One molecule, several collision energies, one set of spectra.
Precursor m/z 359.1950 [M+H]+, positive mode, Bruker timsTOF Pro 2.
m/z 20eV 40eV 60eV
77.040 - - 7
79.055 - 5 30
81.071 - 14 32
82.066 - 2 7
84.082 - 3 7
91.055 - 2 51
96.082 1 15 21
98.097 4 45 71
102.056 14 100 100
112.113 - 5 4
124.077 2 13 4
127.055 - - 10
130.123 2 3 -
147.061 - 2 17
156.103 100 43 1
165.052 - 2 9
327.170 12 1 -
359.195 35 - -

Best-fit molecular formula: C18H25F3N2O2. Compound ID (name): N-(2-benzyl-3,3,3-trifluoropropyl)-4-methoxyazepane-1-carboxamide. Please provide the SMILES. COC1CCCN(C(=O)NCC(Cc2ccccc2)C(F)(F)F)CC1.
